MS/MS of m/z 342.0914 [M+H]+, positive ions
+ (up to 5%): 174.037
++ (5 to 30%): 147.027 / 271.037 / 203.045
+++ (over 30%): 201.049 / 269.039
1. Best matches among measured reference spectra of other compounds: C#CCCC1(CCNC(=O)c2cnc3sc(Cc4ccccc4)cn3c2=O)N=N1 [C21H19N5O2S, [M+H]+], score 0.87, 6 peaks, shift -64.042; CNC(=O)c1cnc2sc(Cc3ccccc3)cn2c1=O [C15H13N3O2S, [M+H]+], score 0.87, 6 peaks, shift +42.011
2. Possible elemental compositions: C12H10F3N7O2 (-2.0 ppm), C17H15N3O3S (+2.1 ppm), C13H19F3NO2PS (+4.4 ppm), C18H8FN7 (+4.7 ppm), C15H14F3N3OS (+9.3 ppm); 85 CHNOPSFCl formulas within 10 ppm
3. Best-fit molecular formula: C17H15N3O3S
4. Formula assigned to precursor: C17H16N3O3S+
5. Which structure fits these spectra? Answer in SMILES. O=C(c1cnc2sc(Cc3ccccc3)cn2c1=O)N1CC(O)C1
6. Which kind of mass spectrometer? Bruker timsTOF Pro 2
7. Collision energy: 40 eV
8. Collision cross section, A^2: 180.8
